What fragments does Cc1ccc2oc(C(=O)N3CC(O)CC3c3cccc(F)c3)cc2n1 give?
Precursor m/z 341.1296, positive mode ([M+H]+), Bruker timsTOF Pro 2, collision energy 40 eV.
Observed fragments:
[
106.066 / 7
133.053 / 14
134.061 / 100
160.040 / 8
162.055 / 43
163.064 / 6
180.082 / 7
201.066 / 9
219.077 / 35
341.130 / 27
]
